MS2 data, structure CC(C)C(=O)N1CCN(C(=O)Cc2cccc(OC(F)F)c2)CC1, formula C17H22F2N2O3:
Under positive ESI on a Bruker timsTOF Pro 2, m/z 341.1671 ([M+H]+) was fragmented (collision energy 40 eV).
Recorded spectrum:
> 87.0918/100
> 109.0451/8
> 132.0810/10
> 139.1232/8
> 157.0465/82
> 160.0761/28
> 204.1023/8
> 273.1603/17
Ion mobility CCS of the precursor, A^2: 174.0
